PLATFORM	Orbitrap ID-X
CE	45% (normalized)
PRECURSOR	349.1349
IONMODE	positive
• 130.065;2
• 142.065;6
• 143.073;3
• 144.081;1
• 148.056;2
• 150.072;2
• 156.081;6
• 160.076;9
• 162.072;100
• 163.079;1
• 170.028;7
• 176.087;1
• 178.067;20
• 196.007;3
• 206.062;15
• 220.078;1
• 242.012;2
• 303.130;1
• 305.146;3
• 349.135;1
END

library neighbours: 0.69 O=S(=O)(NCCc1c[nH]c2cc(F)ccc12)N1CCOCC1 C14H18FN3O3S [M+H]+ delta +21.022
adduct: [M+H]+
candidate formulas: C21H17FN2O2 (+0.6 ppm), C14H27Cl2FO4 (+1.7 ppm), C9H20F3N6O3P (-3.0 ppm); 44 CHNOPSFCl formulas within 5 ppm
formula: C21H17FN2O2
fragments: 206.062 C11H9FNO2+; 178.067 C10H9FNO+; 162.072 C10H9FN+; 160.076 C10H10NO+; 156.081 C11H10N+; 142.065 C10H8N+
smiles: Cc1c(Cc2ccc3ccccc3n2)c2cc(F)ccc2n1CC(=O)O
